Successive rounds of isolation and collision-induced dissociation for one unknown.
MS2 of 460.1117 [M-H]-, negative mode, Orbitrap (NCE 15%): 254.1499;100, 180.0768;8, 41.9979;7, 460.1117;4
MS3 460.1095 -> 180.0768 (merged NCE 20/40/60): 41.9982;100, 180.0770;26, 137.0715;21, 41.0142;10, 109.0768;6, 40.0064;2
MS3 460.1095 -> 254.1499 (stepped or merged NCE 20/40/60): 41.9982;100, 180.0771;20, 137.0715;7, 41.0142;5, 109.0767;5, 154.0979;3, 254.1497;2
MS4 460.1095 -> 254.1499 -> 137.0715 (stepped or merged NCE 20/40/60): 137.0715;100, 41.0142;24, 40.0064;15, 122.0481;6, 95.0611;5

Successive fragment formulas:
C19H24ClFN3O5S- -(C11H14ClFO3S)-> C8H10N3O2-
C19H24ClFN3O5S- -(C7H4ClFO2S)-> C12H20N3O3- -(C5H11NO2)-> C7H9N2O-
What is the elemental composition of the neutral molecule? C19H25ClFN3O5S. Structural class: Halobenzenes. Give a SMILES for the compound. CCC(C)C(NC(=O)OC(C)(C)C)c1nnc(S(=O)(=O)Cc2c(F)cccc2Cl)o1.
